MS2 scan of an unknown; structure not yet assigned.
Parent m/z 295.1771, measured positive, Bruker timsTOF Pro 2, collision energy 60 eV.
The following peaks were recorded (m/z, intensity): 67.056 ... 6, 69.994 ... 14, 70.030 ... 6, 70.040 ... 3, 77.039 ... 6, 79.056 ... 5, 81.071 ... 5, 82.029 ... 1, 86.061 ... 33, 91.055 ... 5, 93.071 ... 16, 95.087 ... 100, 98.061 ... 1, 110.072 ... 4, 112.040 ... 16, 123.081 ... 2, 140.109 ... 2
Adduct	[M+H]+
Formula	C14H22N4O3
Rdbe	6
Groups	carboxylic acid; amide
Smiles	O=C(CCCn1cncn1)NC1CCCCCC1C(=O)O
Name	2-[4-(1H-1,2,4-triazol-1-yl)butanamido]cycloheptane-1-carboxylic acid
